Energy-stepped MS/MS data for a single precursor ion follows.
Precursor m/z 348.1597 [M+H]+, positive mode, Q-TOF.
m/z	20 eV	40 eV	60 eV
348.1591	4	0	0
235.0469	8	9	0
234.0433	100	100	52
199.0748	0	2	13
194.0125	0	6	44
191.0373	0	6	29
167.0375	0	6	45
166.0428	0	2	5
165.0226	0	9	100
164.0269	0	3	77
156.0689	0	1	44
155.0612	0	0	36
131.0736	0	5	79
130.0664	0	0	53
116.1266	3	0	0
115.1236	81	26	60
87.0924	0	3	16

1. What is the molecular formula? C17H22ClN5O
2. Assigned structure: Cc1cc(NC(=O)N2CCCN(C)CC2)nn1-c1ccc(Cl)cc1
